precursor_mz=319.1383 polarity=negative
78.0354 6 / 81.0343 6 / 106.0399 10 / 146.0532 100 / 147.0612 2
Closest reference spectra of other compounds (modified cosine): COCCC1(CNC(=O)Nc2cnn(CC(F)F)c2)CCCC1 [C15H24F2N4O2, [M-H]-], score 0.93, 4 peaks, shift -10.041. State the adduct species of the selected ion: [M-H]-. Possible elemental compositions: C16H18F2N4O (+2.2 ppm), C14H24O8 (-4.8 ppm), C18H21FO4 (+10.0 ppm); 36 CHNOPSFCl formulas within 10 ppm. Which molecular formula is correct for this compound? C16H18F2N4O. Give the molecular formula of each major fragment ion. 146.0532 C5H6F2N3-, 106.0399 C5H4N3-, 81.0343 C5H5O-, 78.0354 C5H4N-. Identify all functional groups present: urea; benzene ring; pyrazole. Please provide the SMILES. O=C(NCC1CC1c1ccccc1)Nc1ccn(CC(F)F)n1. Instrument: Bruker timsTOF Pro 2. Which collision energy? 20 eV. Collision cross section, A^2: 179.9.
